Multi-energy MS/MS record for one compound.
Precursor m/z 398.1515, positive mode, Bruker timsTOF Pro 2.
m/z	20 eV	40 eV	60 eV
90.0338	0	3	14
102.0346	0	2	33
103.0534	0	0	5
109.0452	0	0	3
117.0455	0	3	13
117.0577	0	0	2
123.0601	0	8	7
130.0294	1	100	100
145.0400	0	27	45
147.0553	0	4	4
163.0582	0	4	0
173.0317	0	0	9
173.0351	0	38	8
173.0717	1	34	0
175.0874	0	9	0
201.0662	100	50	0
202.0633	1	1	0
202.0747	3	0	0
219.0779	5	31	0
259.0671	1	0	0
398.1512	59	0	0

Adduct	[M+H]+
Fragments	201.0662 C11H9N2O2+, 145.0400 C8H5N2O+
Formula	C21H20FN3O4
Smiles	CCn1nc(C(=O)OCC(=O)NCCc2ccc(F)cc2)c2ccccc2c1=O
